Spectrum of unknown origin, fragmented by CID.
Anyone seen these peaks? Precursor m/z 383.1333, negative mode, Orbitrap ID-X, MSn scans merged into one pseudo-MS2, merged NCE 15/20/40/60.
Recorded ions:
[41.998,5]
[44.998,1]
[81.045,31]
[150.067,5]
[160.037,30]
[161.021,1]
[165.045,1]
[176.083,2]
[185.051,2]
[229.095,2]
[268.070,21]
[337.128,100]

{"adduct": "[M+HCOO]-", "formula": "C16H17F3N4O", "groups": "amide; aniline nitrogen; benzene ring; piperazine; imidazole; trifluoromethyl", "smiles": "c1(C(F)(F)F)cccc(N2CCN(C(=O)c3cnc(C)[nH]3)CC2)c1"}
